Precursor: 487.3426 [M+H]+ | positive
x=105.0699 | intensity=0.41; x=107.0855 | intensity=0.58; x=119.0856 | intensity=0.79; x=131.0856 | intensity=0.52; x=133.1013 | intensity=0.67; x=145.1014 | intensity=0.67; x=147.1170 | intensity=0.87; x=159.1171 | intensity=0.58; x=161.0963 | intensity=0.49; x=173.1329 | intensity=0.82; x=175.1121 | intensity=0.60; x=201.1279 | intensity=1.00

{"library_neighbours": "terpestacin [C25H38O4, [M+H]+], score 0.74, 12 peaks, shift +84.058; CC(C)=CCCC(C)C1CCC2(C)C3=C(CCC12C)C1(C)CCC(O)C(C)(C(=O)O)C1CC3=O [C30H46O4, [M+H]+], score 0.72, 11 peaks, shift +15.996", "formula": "C30H46O5", "precursor_ion": "C30H47O5+", "fragments": "201.1279 C14H17O+; 175.1121 C12H15O+; 173.1329 C13H17+; 159.1171 C12H15+; 147.1170 C11H15+; 145.1014 C11H13+; 133.1013 C10H13+; 119.0856 C9H11+", "class": "Triterpenoids", "smiles": "C12C=CC3=C(C(C)CC(O)C(O)C(C)(C)O)C(=O)CC3(C)C1(C)CCC1C(C)(C)C(=O)CCC12C", "name": "11-Anhydro-16-oxoalisol A", "instrument": "Orbitrap ID-X", "collision_energy": "60% (normalized)"}
